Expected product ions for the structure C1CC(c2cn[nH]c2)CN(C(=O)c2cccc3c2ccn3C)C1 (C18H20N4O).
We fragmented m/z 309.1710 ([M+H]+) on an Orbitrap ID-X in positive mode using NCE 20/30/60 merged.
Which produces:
质荷比	相对强度	归属
80.049	25	C5H6N+
81.044	146	C4H5N2+
103.054	50
130.065	165	C9H8N+
148.075	223
158.060	999	C10H8NO+
178.098	103	C9H12N3O+
309.171	221	C18H21N4O+
